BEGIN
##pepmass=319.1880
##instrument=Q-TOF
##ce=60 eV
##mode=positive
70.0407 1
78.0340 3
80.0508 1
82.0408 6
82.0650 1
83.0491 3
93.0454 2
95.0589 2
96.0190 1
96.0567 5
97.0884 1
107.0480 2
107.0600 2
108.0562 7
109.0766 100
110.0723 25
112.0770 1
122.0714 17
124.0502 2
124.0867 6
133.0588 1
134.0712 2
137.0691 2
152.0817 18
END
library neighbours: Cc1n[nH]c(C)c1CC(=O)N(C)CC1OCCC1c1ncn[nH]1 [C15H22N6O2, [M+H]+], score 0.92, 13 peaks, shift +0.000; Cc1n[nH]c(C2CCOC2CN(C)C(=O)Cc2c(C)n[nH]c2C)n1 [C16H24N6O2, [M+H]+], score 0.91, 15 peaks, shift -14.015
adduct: [M+H]+
formula: C15H22N6O2
fragments: 152.0817 C7H10N3O+; 110.0723 C5H8N3+; 109.0766 C6H9N2+
groups: amide, pyrazole
smiles: Cc1c(CC(=O)N(C)CC2OCCC2c2ncn[nH]2)cnn1C
